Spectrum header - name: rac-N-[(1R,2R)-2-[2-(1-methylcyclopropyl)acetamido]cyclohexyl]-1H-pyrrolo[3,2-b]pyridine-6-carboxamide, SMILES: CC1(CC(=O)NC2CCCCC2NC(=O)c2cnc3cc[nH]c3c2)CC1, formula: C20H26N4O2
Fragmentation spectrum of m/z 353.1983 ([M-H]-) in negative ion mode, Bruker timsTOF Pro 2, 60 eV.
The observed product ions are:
strong (>30%): 116.038 117.046 142.041
medium (5-30%): 160.051 240.114
weak (<5%): 144.057 172.052 212.082
CCS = 191.9
